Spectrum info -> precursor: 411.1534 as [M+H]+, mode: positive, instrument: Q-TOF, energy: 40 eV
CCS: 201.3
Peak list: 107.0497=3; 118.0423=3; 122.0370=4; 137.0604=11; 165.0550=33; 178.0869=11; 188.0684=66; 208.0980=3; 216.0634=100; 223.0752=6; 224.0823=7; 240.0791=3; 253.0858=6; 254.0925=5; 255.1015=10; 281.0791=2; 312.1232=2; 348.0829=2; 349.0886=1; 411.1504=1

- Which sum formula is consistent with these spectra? C20H21F3N2O4
- What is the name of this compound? 3,5-dimethoxy-N-methyl-N-({4-[(2,2,2-trifluoroethyl)carbamoyl]phenyl}methyl)benzamide
- Structure, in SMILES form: COc1cc(OC)cc(C(=O)N(C)Cc2ccc(C(=O)NCC(F)(F)F)cc2)c1
